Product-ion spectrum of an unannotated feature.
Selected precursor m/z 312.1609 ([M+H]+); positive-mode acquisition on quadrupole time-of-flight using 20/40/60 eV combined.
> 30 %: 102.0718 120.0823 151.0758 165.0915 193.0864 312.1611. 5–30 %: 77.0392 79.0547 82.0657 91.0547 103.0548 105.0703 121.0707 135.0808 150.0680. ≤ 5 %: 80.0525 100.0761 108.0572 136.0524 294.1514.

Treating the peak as [M+H]+ leaves a neutral of 312.1609 - 1.0073 = 311.1536 Da.
Candidate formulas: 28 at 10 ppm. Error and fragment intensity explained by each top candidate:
C16H22FNO4 +1.1 ppm, 96%
C19H21NO3 +4.8 ppm, 68%
C16H25NO3S -6.1 ppm, 68%
C12H18FN7O2 +9.7 ppm, 81%
Discriminating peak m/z 294.1514: C16H22FNO4 explains as C16H21FNO3+; C12H18FN7O2 has no candidate.
Taking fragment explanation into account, C16H22FNO4 ranks highest (+1.1 ppm; RDBE 6).
Annotated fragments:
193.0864 C11H13O3+, loss of C5H10FNO
165.0915 C10H13O2+, loss of C6H10FNO2
151.0758 C9H11O2+, loss of C7H12FNO2
120.0823 C5H11FNO+, loss of C11H12O3
105.0703 C8H9+, loss of C8H14FNO4
102.0718 C5H9FN+, loss of C11H14O4
91.0547 C7H7+, loss of C9H16FNO4; benzyl/tropylium
Explained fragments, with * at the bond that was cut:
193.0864 *C(=O)CCc1cc(OC)cc(OC)c1
165.0915 *CCc1cc(OC)cc(OC)c1
151.0758 *Cc1cc(OC)cc(OC)c1
120.0823 *N1CC(F)CC1CO
Solution: 3-(3,5-dimethoxyphenyl)-1-[(2S,4S)-4-fluoro-2-(hydroxymethyl)pyrrolidin-1-yl]propan-1-one (C16H22FNO4), SMILES COc1cc(CCC(=O)N2CC(F)CC2CO)cc(OC)c1.
